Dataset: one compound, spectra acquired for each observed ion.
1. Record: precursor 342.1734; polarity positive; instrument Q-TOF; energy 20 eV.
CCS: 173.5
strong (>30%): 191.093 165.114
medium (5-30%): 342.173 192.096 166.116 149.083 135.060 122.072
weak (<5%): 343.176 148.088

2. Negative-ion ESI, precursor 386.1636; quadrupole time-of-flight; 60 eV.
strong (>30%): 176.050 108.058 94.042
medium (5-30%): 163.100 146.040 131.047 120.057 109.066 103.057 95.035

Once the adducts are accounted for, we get 341.1661 from 342.1734 as [M+H]+, 341.1654 from 386.1636 as [M+HCOO]-.
FORMULA	C18H20FN5O
FRAGMENTS	from the [M+H]+ precursor, 191.093 C9H11N4O+; 165.114 C8H13N4+; 135.060 C9H8F+
SMILES	O=C(NC1CC1c1ccc(F)cc1)N1CCN(c2cnccn2)CC1
